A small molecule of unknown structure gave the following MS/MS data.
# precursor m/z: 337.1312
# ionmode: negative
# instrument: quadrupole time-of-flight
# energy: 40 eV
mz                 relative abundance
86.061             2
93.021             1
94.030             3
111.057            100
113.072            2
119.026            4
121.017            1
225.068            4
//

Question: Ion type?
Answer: [M-H]-
Question: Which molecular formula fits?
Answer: C18H18N4O3
Question: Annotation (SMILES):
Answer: CCCc1nc(C(NC(=O)c2ccc(O)nc2)c2ccccc2)no1
